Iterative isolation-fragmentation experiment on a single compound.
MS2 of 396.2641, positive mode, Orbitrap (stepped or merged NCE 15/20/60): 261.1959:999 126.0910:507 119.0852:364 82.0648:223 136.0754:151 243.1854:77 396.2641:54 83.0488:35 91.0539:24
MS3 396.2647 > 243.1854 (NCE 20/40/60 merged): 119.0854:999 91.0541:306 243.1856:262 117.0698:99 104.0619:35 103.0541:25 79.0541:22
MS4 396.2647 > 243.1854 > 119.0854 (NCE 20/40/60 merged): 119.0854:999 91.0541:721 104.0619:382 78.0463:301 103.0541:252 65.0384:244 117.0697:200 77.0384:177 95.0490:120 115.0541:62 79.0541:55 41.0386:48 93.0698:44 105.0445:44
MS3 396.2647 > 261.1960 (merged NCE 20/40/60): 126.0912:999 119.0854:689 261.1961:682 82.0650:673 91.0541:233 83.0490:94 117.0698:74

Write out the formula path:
C24H34N3O2+ -(C8H11NO2)-> C16H23N2+ -(C7H12N2)-> C9H11+
C24H34N3O2+ -(C8H9NO)-> C16H25N2O+
Which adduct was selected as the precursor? [M+H]+
Top-ranked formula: C24H33N3O2
Can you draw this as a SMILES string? CCc1ccc(CNC(=O)CC2CCN(C(=O)c3[nH]c(C)c(C)c3C)CC2)cc1
